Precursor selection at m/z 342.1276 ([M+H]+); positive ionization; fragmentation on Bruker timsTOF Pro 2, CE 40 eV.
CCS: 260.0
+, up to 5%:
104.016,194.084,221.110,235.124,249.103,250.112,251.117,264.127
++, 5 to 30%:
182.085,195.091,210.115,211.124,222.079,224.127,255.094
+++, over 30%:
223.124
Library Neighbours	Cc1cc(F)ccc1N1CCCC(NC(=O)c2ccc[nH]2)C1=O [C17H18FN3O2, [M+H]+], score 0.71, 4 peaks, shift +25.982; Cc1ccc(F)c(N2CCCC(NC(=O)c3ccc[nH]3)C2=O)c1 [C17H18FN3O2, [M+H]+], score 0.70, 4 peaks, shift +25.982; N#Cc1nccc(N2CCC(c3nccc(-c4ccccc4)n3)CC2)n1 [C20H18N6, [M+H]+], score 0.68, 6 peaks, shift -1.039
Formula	C18H19N3O2S
Fragments	223.124 C15H15N2+, 211.124 C14H15N2+, 182.085 C12H10N2+
Smiles	CCn1c2ccccc2c2cc(NC(=O)CSCC(N)=O)ccc21
